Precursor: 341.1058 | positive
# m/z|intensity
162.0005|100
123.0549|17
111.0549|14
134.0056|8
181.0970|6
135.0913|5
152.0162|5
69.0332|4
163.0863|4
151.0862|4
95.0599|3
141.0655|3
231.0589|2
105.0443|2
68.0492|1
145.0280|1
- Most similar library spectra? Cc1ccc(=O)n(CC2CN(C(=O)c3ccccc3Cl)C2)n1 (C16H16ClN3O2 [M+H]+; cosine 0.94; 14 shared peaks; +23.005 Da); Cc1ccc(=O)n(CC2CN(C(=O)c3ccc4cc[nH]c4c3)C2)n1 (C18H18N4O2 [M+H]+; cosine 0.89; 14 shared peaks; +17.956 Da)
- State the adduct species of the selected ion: [M+H]+
- Molecular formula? C17H16N4O2S
- Formula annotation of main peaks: 162.0005 C8H4NOS+; 123.0549 C6H7N2O+; 111.0549 C5H7N2O+
- Proposed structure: Cc1ccc(=O)n(CC2CN(C(=O)c3ccc4ncsc4c3)C2)n1
- Which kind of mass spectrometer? Orbitrap ID-X
- Energy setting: 60% (normalized)
